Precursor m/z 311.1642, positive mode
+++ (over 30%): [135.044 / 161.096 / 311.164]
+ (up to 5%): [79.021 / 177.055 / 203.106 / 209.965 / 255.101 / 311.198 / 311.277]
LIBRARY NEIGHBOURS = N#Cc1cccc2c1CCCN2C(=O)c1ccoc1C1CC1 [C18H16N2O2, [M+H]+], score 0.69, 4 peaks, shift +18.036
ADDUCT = [M+H]+
CANDIDATE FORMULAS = C20H22O3 (+0.1 ppm), C12H24ClFN4O2 (-0.8 ppm), C14H23N4O2P (+3.4 ppm); 15 CHNOPSFCl formulas within 5 ppm
FORMULA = C20H22O3
FRAGMENTS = 177.055 C10H9O3+; 161.096 C11H13O+; 135.044 C8H7O2+
NAME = Avobenzone
SMILES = COc1ccc(C(=O)CC(=O)c2ccc(C(C)(C)C)cc2)cc1
INSTRUMENT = Orbitrap ID-X
COLLISION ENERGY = NCE 20
